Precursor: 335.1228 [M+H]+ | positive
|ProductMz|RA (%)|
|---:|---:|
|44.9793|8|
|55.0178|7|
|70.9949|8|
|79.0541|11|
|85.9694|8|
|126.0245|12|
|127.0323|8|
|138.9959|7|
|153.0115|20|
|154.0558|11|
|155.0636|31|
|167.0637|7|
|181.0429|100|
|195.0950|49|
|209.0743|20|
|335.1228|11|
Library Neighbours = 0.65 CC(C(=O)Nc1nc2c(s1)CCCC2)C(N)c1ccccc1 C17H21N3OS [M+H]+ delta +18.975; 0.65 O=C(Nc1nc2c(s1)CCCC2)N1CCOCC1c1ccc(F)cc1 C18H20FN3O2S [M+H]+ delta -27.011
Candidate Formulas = C17H19FN2O2S (+1.2 ppm), C12H22F4N2S2 (-1.6 ppm), C16H21ClF2O3 (+2.4 ppm), C12H20ClFN6S (+3.7 ppm), C20H18N2OS (+4.6 ppm); 34 CHNOPSFCl formulas within 5 ppm
Formula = C17H19FN2O2S
Smiles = CCC(Oc1ccc(F)cc1)C(=O)Nc1nc2c(s1)CCCC2
Name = 2-(4-fluorophenoxy)-N-(4,5,6,7-tetrahydro-1,3-benzothiazol-2-yl)butanamide
Instrument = Orbitrap ID-X, MSn scans merged into one pseudo-MS2
Collision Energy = merged NCE 20/30/40/60
